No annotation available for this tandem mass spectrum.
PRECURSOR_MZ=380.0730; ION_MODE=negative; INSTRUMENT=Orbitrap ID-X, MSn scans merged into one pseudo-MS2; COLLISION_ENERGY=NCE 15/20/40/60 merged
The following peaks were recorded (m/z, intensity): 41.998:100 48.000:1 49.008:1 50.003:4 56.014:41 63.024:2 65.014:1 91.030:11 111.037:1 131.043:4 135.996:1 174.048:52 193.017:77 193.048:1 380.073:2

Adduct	[M-H]-
Formula	C16H14ClF2N5O2
Smiles	Cn1cc(C(=O)NCCc2nc(-c3ccc(Cl)cc3)no2)c(C(F)F)n1
